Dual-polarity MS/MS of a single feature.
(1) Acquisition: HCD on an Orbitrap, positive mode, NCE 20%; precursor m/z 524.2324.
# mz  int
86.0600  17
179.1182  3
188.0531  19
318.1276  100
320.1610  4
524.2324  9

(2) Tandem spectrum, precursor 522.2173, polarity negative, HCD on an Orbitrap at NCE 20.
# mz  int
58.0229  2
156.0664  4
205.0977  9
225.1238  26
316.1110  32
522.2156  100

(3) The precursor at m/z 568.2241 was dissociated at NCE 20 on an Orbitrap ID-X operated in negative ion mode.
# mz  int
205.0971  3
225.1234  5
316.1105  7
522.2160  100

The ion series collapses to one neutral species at 523.2251 from 524.2324 as [M+H]+, 523.2246 from 522.2173 as [M-H]-, 523.2259 from 568.2241 as [M+HCOO]-.
1. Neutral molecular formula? C27H33N5O4S
2. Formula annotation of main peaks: from the [M+HCOO]- precursor, 522.2160 C27H32N5O4S-, 225.1234 C11H17N2O3-
3. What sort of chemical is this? Organic acids and derivatives > Carboxylic acids and derivatives > Amino acids, peptides, and analogues
4. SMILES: C(NC(=O)C1CC(O)CN1C(=O)C(NC(=O)C1(C#N)CC1)C(C)(C)C)c1ccc(-c2scnc2C)cc1
